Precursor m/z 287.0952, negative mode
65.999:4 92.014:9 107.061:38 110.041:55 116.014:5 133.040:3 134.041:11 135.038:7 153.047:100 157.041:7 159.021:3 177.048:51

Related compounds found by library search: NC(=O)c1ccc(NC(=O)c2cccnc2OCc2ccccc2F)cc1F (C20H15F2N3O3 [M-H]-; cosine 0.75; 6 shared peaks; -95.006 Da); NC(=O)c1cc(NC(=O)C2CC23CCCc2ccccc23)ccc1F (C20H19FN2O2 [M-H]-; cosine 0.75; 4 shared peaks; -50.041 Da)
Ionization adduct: [M-H]-
Which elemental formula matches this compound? C14H13FN4O2
Which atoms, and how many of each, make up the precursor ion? C14H12FN4O2-
Determine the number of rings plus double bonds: 10
What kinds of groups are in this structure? amide, benzene ring, pyrazole, aryl fluoride
Tentative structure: NC(=O)c1ccc(NC(=O)c2cc(C3CC3)[nH]n2)cc1F
Instrument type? Bruker timsTOF Pro 2
Collision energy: 40 eV
CCS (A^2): 168.3
